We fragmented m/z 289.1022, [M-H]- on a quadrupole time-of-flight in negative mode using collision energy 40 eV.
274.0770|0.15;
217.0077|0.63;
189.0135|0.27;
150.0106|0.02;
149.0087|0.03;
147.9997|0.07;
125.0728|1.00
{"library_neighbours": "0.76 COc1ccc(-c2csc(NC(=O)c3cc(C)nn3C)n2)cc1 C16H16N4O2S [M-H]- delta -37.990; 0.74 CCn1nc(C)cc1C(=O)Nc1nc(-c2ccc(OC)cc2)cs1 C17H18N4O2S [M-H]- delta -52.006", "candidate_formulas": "C7H20ClFN6OS (+1.0 ppm), C15H18N2O2S (+2.0 ppm), C13H20FO4P (+4.0 ppm), C12H16F2N2O4 (+5.7 ppm), C7H17ClF2N6O2 (+8.7 ppm); 37 CHNOPSFCl formulas within 10 ppm", "formula": "C15H18N2O2S", "neutral_losses": "CH3 (a methyl radical) to 274.0770", "groups": "amide; methoxy; benzene ring; thiazole", "name": "N-[4-(4-methoxyphenyl)-1,3-thiazol-2-yl]-2,2-dimethylpropanamide", "smiles": "COc1ccc(-c2csc(NC(=O)C(C)(C)C)n2)cc1"}
